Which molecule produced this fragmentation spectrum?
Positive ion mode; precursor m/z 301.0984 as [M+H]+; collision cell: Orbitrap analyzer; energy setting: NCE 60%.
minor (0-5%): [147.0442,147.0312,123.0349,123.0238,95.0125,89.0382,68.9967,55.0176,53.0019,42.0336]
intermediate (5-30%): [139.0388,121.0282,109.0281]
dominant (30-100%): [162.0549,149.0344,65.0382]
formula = C16H13FN2O3
smiles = CC(=NNC(=O)c1cccc(F)c1)c1ccc2c(c1)OCO2
